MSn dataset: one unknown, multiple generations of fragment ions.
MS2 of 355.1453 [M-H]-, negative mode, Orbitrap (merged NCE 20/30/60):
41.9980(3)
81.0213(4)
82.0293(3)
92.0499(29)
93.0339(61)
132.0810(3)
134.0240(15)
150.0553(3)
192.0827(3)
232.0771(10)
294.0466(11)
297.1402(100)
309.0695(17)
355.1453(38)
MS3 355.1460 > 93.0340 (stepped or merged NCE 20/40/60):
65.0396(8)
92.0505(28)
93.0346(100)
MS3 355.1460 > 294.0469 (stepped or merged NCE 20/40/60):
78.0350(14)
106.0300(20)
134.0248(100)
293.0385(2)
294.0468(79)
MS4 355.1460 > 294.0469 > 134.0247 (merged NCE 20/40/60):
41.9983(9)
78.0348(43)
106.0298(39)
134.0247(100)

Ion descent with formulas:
C20H20FN2O3- -(C14H15FN2O2)-> C6H5O-
Identify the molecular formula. C20H21FN2O3. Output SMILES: O=C(COc1ccccc1)NCC1CC(=O)N(Cc2ccc(F)cc2)C1.
